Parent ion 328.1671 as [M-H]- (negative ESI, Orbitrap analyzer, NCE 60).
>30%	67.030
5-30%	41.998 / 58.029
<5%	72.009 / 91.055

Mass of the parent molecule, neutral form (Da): 329.1739. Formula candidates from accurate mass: C11H29ClN5O2P (-1.1 ppm), C18H23N3O3 (+1.3 ppm), C12H29Cl2N5O (-1.6 ppm), C16H28NO4P (-3.7 ppm), C17H28ClNO3 (-4.2 ppm); 17 CHNOPSFCl formulas within 5 ppm. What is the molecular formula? C18H23N3O3. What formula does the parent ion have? C18H22N3O3-. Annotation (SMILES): n1ccn(CC2CC(O)C(NC(=O)COCc3ccccc3)C2)c1.
